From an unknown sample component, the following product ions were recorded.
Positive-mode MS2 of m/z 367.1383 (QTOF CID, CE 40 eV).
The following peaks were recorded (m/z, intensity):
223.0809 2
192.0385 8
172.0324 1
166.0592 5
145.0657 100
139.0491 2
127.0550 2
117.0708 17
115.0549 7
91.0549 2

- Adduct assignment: [M+H]+
- Any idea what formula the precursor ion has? C17H18F3N4O2+
- Fragmentation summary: 192.0385 C6H5F3N3O+; 166.0592 C5H7F3N3+
- Which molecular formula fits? C17H17F3N4O2
- Candidate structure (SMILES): CC(c1cc2ccccc2o1)N(C)C(=O)Nc1cnn(CC(F)(F)F)c1
